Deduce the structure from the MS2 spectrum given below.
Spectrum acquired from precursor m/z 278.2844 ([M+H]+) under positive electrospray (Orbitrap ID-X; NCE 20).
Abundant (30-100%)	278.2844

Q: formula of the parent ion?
C19H36N+
State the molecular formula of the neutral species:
C19H35N
Is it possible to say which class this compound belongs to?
Piperidines
Notes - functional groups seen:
secondary amine; piperidine
SMILES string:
C1CCC(C(CC2CCCCN2)C2CCCCC2)CC1
Name:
Perhexiline
